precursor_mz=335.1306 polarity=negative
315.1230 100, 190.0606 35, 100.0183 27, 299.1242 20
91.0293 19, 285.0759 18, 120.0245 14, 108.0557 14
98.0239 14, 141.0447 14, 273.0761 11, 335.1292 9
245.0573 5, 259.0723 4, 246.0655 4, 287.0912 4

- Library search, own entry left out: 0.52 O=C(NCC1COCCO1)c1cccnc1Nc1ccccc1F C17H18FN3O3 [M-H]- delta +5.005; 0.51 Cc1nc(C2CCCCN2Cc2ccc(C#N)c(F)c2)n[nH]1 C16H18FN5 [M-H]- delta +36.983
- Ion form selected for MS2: [M-H]-
- Suggest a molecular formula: C19H17FN4O
- What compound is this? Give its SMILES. N#Cc1ccc(C(=O)NN=Cc2ccc(N3CCCC3)cc2)c(F)c1
- Instrument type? Orbitrap ID-X
- Collision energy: merged NCE 15/20/60
